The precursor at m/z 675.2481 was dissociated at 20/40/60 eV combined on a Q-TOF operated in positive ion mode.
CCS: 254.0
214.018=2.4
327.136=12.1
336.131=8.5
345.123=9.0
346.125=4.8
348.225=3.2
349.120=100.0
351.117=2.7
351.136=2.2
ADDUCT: [2M+Na]+
FORMULA: C15H22N2O4S
PRECURSOR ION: C30H44N4NaO8S2+
SMILES: COc1ccc(S(N)(=O)=O)cc1C(=O)N1CC(C)CC(C)C1
